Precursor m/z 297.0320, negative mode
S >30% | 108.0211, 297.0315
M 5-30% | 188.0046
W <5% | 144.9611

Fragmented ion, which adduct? [M-H]-
neutral_monoisotopic_mass: 298.0388
Predicted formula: C12H12Cl2N4O
Parent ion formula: C12H11Cl2N4O-
Q: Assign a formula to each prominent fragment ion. 188.0046 C8H8Cl2N-; 144.9611 C6H3Cl2-; 108.0211 C4H2N3O-
Canonical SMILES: CN(Cc1ccc(Cl)c(Cl)c1)C(=O)Nc1cn[nH]c1
Instrument: Bruker timsTOF Pro 2
CE: 20/40/60 eV combined
Collision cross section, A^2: 170.2
